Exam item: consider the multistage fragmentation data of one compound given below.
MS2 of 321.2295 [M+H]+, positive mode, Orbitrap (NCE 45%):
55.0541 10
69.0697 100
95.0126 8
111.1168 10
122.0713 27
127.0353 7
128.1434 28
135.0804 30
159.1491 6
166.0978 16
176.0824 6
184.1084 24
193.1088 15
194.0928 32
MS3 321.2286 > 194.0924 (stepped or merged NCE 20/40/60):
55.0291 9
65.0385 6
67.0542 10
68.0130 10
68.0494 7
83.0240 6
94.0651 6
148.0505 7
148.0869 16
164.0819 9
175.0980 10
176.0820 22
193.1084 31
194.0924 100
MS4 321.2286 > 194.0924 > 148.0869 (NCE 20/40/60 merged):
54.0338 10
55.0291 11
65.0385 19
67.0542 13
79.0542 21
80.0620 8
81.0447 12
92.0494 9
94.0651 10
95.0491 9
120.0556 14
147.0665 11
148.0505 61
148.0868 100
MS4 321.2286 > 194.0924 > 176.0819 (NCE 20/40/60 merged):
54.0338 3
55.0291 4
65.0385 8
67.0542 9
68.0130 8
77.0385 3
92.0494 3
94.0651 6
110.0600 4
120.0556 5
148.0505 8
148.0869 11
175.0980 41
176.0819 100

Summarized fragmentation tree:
C17H29N4O2+ -(C8H17N)-> C9H12N3O2+ -(CH2O2)-> C8H10N3+
C17H29N4O2+ -(C8H17N)-> C9H12N3O2+ -(H2O)-> C9H10N3O+
FORMULA: C17H28N4O2
SMILES: C1COCCC1c1n[nH]c(CC(=O)NCCCC2CCCC2)n1
